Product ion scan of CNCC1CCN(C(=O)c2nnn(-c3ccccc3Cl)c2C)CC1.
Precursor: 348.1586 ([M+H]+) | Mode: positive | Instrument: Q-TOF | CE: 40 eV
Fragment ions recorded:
above 30% of base peak: 152.0270	192.0219	194.0382 | 5-30%: 96.0819 [C6H10N+]	98.0976 [C6H12N+]	110.0974 [C7H12N+]	131.0742	164.0275	232.0772 | below 5%: 130.0657	159.0685	191.0388
Collision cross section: 182.7
